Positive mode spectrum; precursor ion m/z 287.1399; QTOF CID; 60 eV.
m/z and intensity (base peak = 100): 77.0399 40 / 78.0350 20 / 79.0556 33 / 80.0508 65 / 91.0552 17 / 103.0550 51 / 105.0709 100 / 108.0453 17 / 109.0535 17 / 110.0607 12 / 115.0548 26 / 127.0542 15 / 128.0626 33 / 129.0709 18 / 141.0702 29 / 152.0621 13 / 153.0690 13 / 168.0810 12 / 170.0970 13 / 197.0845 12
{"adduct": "[M+H]+", "formula": "C16H18N2O3", "smiles": "COCc1cccc(CNC(=O)c2ccn(C)c(=O)c2)c1"}
